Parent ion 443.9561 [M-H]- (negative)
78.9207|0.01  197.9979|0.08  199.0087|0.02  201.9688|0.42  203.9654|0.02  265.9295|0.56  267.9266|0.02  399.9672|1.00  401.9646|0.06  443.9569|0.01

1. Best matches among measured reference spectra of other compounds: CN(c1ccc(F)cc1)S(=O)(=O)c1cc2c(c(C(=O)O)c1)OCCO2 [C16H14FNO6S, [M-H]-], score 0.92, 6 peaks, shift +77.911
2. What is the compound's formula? C16H13BrFNO6S
3. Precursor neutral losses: CO2 (carbon dioxide) to 399.9672
4. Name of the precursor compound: 7-[(4-bromo-2-fluorophenyl)(methyl)sulfamoyl]-2,3-dihydro-1,4-benzodioxine-5-carboxylic acid
5. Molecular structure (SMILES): CN(c1ccc(Br)cc1F)S(=O)(=O)c1cc2c(c(C(=O)O)c1)OCCO2
6. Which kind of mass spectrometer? Bruker timsTOF Pro 2
7. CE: 20 eV
8. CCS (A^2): 190.8
